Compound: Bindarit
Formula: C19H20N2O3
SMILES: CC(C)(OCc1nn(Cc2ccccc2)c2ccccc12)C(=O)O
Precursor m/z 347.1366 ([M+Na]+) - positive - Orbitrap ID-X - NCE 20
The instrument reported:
strong (>30%): 221.108 [C15H13N2+]
medium (5-30%): 261.100 [C15H14N2NaO+] 347.136 [C19H20N2NaO3+]
weak (<5%): 91.054 [C7H7+]
